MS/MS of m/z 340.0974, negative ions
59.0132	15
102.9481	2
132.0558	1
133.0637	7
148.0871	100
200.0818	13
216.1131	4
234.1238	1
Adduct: [M-H]-
Formula: C14H19N3O5S
Rdbe: 7
Smiles: CC(=O)OC(C)(C)C(=O)Nc1ccc2c(c1)N(C)S(=O)(=O)N2C
Instrument: Orbitrap ID-X
Collision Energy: NCE 60
